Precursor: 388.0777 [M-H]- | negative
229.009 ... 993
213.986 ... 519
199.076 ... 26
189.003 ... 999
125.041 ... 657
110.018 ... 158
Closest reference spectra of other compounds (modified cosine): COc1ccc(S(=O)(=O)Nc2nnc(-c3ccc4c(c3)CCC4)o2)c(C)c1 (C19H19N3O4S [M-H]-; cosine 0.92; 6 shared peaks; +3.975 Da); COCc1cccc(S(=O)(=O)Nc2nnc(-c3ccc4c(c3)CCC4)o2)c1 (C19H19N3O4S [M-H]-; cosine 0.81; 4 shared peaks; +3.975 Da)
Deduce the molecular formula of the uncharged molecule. C18H16FN3O4S
Moieties: methoxy, sulfonamide, benzene ring, aryl fluoride
Assigned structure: COc1cc(S(=O)(=O)Nc2nnc(-c3ccc4c(c3)CCC4)o2)ccc1F
Which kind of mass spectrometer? Bruker timsTOF Pro 2
Energy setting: 40 eV
Collision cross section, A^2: 196.1
